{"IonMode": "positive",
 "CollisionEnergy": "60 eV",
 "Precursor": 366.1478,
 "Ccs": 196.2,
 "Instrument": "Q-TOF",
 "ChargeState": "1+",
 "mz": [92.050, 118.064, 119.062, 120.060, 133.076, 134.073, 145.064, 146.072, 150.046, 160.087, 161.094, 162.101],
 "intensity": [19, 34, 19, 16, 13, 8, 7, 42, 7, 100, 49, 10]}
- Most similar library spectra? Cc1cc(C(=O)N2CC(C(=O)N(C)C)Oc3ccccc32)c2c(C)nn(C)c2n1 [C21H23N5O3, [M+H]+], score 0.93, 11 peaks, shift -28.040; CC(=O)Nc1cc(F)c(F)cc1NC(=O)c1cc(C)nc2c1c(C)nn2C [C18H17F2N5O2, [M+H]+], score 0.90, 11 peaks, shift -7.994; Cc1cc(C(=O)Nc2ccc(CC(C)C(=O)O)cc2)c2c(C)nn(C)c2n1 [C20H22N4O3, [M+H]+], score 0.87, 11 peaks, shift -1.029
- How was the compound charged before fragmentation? [M+H]+
- Elemental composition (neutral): C18H16FN7O
- From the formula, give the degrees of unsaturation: 14
- 2D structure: Cc1cc(C(=O)Nc2ccc(-n3cncn3)c(F)c2)c2c(C)nn(C)c2n1
- Name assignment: N-[3-fluoro-4-(1H-1,2,4-triazol-1-yl)phenyl]-1,3,6-trimethyl-1H-pyrazolo[3,4-b]pyridine-4-carboxamide
